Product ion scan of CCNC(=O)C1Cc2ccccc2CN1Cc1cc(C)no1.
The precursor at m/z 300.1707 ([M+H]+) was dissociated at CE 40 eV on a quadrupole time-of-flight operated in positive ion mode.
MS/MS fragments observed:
strong (>30%): 96.0452 [C5H6NO+] 144.0814 [C10H10N+] 227.1187 [C14H15N2O+]
medium (5-30%): 115.0552 [C9H7+] 129.0706 [C10H9+] 130.0657 [C9H8N+] 132.0814 [C9H10N+] 168.0812 [C12H10N+] 170.0610 [C11H8NO+] 170.0968 [C12H12N+] 225.1033 [C14H13N2O+]
weak (<5%): 68.0503 [C4H6N+] 116.0620 [C9H8+] 117.0703 [C9H9+] 158.0971 [C11H12N+] 199.1242 [C13H15N2+]
